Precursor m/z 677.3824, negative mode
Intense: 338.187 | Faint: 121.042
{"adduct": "[2M-H]-", "neutral_mass": "339.1947", "formula": "C20H25N3O2", "fragments": "338.187 C20H24N3O2-; 121.042 C6H5N2O-", "groups": "amide; benzene ring; pyrimidine", "name": "6-{3-[4-(2-methylpropyl)phenyl]propanoyl}-3H,4H,5H,6H,7H,8H-pyrido[4,3-d]pyrimidin-4-one", "smiles": "c1(=O)[nH]cnc2c1CN(C(=O)CCc1ccc(CC(C)C)cc1)CC2", "instrument": "Bruker timsTOF Pro 2", "collision_energy": "20/40/60 eV combined", "ccs": "257.0"}
